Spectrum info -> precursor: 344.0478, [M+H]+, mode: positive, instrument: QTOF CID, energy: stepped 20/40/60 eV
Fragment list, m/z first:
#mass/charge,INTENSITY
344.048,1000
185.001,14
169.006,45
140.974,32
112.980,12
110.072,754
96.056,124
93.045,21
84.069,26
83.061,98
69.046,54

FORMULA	C13H14ClN3O4S
NAME	7-chloro-N-methyl-N-(1-methyl-1H-pyrazol-4-yl)-2,3-dihydro-1,4-benzodioxine-6-sulfonamide
SMILES	CN(c1cnn(C)c1)S(=O)(=O)c1cc2c(cc1Cl)OCCO2
